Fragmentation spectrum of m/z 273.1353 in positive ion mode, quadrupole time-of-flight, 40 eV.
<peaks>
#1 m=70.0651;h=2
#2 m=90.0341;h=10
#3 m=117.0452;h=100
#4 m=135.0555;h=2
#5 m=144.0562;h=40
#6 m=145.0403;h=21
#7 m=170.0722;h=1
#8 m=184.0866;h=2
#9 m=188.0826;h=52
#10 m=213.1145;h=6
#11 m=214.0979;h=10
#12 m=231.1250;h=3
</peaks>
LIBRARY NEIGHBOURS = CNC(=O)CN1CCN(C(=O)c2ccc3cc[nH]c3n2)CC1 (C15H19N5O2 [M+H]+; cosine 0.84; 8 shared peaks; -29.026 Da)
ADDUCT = [M+H]+
FORMULA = C14H16N4O2
PRECURSOR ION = C14H17N4O2+
FRAGMENTS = 214.0979 C12H12N3O+; 188.0826 C10H10N3O+; 145.0403 C8H5N2O+; 144.0562 C8H6N3+; 117.0452 C7H5N2+
GROUPS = amide, nitrile, pyridine, piperazine
SMILES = CC(=O)N1CCN(C(=O)c2ccc(C#N)c(C)n2)CC1
NAME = 6-(4-acetylpiperazine-1-carbonyl)-2-methylpyridine-3-carbonitrile
